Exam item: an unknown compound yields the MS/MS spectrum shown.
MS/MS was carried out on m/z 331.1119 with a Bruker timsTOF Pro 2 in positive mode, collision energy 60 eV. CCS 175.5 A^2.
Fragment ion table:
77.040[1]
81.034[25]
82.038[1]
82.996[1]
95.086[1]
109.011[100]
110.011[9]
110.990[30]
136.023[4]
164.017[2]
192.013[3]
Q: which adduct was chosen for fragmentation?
[M+H]+
Neutral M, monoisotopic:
330.1038
Precursor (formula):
C17H19N2O3S+
Neutral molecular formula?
C17H18N2O3S
Unsaturation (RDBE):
10
SMILES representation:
CC(CCc1ccco1)NC(=O)Cc1coc(-c2cccs2)n1
Identified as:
N-[4-(furan-2-yl)butan-2-yl]-2-[2-(thiophen-2-yl)-1,3-oxazol-4-yl]acetamide
